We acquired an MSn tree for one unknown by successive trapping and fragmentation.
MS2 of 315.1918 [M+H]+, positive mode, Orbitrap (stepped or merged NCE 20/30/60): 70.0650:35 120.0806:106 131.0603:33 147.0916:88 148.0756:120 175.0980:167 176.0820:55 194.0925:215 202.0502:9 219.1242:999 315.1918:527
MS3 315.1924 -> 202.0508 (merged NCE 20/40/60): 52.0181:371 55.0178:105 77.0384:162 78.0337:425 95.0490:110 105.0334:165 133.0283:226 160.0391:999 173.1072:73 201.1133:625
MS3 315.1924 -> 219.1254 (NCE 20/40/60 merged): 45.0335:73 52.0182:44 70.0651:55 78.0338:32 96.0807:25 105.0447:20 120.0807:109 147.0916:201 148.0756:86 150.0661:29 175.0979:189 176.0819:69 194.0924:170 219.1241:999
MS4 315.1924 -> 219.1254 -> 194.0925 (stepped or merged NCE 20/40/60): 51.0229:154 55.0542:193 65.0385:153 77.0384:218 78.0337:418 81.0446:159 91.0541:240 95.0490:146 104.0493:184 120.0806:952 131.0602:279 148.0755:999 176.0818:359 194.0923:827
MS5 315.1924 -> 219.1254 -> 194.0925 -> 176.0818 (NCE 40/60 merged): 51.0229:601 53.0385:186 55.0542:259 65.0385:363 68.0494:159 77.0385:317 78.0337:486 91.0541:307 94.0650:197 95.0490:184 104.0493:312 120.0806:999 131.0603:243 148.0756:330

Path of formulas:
C16H23N6O+ -(C5H8N2)-> C11H15N4O+
{"formula": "C16H22N6O", "smiles": "Cc1cc(C)n(CCNC(=O)c2ccc(N3CCCC3)nn2)n1"}
